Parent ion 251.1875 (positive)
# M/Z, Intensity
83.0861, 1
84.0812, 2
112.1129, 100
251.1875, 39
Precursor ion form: [M+H]+
Formulas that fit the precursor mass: C10H23FN4O2 (-1.1 ppm), C11H27N2O2P (-3.2 ppm), C13H22N4O (+3.4 ppm), C12H27ClN2O (-3.9 ppm), C12H26O5 (+8.8 ppm)
Empirical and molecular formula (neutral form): C13H22N4O
Which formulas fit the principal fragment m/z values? 112.1129 C7H14N+
Which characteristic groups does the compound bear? amide; tertiary amine; piperidine; pyrazole
Structure, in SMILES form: Cc1cc(NC(=O)CN2CCCCC2C)n(C)n1
MS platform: Bruker timsTOF Pro 2
CE: 20/40/60 eV combined
CCS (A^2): 161.6
